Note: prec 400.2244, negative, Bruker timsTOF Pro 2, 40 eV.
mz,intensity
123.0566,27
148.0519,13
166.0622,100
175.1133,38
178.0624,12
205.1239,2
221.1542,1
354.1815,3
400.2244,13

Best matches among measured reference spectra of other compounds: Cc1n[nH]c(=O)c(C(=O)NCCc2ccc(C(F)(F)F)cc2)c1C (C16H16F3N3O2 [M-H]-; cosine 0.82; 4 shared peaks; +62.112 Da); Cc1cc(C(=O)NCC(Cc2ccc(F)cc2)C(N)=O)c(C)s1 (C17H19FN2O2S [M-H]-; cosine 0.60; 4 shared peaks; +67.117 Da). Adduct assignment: [M-H]-. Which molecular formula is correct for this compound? C22H31N3O4. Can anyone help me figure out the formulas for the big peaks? 175.1133 C12H15O-, 166.0622 C7H8N3O2-, 123.0566 C6H7N2O-. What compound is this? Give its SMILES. CCOC(=O)C(CNC(=O)c1c(C)c(C)n[nH]c1=O)C1C2CC3CC(C2)CC1C3.
